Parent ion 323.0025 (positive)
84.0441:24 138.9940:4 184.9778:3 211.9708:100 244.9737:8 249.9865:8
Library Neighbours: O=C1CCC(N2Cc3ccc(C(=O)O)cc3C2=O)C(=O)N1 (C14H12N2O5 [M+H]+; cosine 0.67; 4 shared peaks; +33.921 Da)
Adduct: [M+H]+
Formula: C13H11BrN2O3
Groups: lactam, imide, benzene ring, aryl bromide
Name: 3-(4-Bromo-1-oxoisoindolin-2-yl)piperidine-2,6-dione
Smiles: O=C1CCC(N2Cc3c(Br)cccc3C2=O)C(=O)N1
Instrument: Orbitrap ID-X
Collision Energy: 20% (normalized)
